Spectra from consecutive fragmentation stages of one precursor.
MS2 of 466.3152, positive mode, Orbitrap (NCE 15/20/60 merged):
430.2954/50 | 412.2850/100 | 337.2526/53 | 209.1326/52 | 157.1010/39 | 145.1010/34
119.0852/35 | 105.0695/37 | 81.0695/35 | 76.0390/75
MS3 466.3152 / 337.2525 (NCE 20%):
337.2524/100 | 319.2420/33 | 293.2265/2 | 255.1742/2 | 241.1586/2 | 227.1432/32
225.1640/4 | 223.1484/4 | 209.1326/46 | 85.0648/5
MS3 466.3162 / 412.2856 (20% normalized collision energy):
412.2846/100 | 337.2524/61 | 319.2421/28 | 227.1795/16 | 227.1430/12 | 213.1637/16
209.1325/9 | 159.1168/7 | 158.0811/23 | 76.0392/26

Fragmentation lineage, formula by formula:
C26H44NO6+, minus C2H11NO5 gives C24H33O+
C26H44NO6+, minus H6O3 gives C26H38NO3+
Q: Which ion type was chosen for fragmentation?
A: [M+H]+
Q: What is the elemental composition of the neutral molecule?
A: C26H43NO6
Q: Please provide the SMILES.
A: CC(CCC(=O)NCC(=O)O)C1CCC2C3C(O)CC4CC(O)CCC4(C)C3CC(O)C12C
Q: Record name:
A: Glycocholic acid
Q: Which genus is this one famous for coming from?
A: Homo
